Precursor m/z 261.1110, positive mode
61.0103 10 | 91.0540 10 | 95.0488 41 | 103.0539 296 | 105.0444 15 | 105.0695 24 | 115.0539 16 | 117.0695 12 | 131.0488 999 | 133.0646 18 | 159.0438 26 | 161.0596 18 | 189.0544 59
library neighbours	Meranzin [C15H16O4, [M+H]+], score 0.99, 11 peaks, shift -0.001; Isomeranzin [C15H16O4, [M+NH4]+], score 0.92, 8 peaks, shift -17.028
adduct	[M+H-H2O]+
formula	C15H18O5
precursor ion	C15H17O4+
np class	Shikimates and Phenylpropanoids / Coumarins / Simple coumarins
groups	alcohol; methoxy; benzene ring
smiles	O=c1ccc2ccc(OC)c(CC(O)C(C)(C)O)c2o1
name	Meranzin
main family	Rutaceae
instrument	Orbitrap ID-X
collision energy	60% (normalized)
